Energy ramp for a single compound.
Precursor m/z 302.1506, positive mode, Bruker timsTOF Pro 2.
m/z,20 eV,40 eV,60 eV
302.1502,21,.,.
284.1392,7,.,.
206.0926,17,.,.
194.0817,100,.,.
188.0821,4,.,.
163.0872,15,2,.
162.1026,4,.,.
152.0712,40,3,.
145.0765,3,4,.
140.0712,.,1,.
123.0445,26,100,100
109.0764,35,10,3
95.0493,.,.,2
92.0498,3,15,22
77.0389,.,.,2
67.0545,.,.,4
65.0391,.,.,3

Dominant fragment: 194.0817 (C10H12NO3+) at low energy, 123.0445 (C7H7O2+) at high energy.
Q: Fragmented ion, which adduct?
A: [M+H]+
Q: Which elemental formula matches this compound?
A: C16H19N3O3
Q: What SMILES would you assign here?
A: Cc1cc(C)c(C(=O)NCCC(=O)NCc2ccccn2)o1
